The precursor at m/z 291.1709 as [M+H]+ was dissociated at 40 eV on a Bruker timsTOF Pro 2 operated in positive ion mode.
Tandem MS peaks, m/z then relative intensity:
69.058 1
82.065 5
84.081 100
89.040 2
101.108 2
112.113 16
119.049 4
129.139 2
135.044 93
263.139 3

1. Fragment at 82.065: C5H8N+
2. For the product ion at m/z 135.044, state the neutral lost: C8H16N2O
3. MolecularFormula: C16H22N2O3
4. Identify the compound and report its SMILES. CC1C(N(C)C)CCN1C(=O)Cc1cccc(C(=O)O)c1
